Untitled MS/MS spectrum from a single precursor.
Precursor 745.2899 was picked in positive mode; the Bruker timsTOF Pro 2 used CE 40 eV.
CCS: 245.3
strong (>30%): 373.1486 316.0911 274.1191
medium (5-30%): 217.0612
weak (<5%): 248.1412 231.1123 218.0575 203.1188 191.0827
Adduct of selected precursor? [2M+H]+. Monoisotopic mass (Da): 372.1409. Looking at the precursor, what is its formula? C32H39F6N8O6+. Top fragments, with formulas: 373.1486 C16H20F3N4O3+; 274.1191 C14H16N3O3+; 217.0612 C11H9N2O3+. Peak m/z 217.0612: C11H9N2O3+. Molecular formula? C16H19F3N4O3. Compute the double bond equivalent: 8. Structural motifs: amide; imide; aniline nitrogen; urea; benzene ring; trifluoromethyl. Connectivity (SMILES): Cc1ccc(C(=O)NC2CC2)cc1NCC(=O)NC(=O)NCC(F)(F)F.
